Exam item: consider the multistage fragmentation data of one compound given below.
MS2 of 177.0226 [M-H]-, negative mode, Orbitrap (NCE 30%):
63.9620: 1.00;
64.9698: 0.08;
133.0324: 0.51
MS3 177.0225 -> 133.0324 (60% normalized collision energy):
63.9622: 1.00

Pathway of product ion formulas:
C6H9O4S- -(CO2)-> C5H9O2S-
{"formula": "C6H10O4S", "smiles": "O=C(O)C1CCCS(=O)(=O)C1"}
